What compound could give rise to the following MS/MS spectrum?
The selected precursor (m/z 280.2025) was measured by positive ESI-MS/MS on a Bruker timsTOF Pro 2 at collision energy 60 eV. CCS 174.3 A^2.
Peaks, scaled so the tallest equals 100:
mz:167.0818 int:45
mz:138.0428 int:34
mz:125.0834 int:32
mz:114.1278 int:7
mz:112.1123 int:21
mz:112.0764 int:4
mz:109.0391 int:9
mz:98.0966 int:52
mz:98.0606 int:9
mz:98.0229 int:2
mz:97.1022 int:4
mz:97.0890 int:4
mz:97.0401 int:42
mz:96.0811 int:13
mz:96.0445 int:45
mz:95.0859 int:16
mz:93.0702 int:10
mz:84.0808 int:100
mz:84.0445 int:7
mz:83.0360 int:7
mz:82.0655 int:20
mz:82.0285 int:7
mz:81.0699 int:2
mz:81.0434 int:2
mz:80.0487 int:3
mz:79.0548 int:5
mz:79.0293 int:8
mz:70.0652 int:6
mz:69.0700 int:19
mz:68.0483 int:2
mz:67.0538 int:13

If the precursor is [M+H]+, then M = 280.2025 - 1.0073 = 279.1952 Da.
Candidates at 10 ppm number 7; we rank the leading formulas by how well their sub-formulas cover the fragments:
C15H25N3O2 +2.0 ppm, 98%
C8H22FN9O +7.5 ppm, 60%
C8H25N9S -0.5 ppm, 59%
C10H26ClN7 +5.0 ppm, 47%
C12H26FN3O3 -2.1 ppm, 39%
Fragment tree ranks C15H25N3O2 first (+2.0 ppm, RDBE 5).
How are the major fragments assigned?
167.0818 C8H11N2O2+, loss of C7H15N
138.0428 C6H6N2O2+, loss of C9H20N
125.0834 C7H11NO+, loss of C8H15N2O
112.1123 C7H14N+, loss of C8H12N2O2
98.0966 C6H12N+, loss of C9H14N2O2
97.0401 C4H5N2O+, loss of C11H21NO
96.0445 C5H6NO+, loss of C10H20N2O
84.0808 C5H10N+, loss of C10H16N2O2
82.0655 C5H8N+, loss of C10H18N2O2
Suggested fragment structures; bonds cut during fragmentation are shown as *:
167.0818 *C(=O)NCc1cnc(CCC)o1
138.0428 *Cc1ncc(CNC(*)=O)o1
125.0834 *Cc1cnc(CCC)o1
112.1123 *N1CCCC(C)CC1
Everything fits CCCc1ncc(CNC(=O)N2CCCC(C)CC2)o1, a C15H25N3O2 molecule.
